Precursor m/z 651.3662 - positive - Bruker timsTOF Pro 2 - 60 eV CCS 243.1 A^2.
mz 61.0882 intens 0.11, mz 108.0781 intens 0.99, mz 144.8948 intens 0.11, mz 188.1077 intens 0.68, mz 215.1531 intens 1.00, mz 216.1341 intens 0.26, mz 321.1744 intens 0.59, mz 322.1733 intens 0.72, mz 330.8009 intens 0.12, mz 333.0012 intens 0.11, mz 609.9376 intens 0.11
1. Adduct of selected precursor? [2M+H]+
2. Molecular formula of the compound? C19H23N3O2
3. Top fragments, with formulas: 188.1077 C12H14NO+
4. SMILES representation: C(C)n1ccc(CN(C)C(=O)CC2CC(=O)Nc3ccccc32)c1
